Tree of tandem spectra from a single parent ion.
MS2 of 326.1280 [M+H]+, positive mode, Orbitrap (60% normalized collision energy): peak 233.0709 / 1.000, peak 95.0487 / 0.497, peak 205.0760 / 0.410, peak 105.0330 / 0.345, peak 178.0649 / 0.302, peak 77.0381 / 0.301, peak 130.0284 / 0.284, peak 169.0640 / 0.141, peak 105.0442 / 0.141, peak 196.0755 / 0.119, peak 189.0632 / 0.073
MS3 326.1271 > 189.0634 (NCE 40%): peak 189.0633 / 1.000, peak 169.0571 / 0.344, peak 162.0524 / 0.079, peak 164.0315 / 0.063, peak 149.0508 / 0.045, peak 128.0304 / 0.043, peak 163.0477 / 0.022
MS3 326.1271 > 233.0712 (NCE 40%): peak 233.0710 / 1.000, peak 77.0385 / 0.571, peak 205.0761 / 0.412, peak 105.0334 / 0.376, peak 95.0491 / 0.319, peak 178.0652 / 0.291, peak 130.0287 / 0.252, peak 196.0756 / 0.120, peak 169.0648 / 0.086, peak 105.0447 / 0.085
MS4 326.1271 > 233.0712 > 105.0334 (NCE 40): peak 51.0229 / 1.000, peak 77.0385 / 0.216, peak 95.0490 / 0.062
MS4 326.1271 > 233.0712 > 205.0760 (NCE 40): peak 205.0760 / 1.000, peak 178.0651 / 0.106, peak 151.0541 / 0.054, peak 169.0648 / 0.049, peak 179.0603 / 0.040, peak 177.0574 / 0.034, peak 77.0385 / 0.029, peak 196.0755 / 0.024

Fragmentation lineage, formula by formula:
C21H16N3O+ -(C6H7N)-> C15H9N2O+ -(C8H4N2)-> C7H5O+
C21H16N3O+ -(C6H7N)-> C15H9N2O+ -(CO)-> C14H9N2+
What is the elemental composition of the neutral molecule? C21H15N3O. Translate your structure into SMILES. N#Cc1ccc(C=Nc2ccccc2C(=O)Nc2ccccc2)cc1.
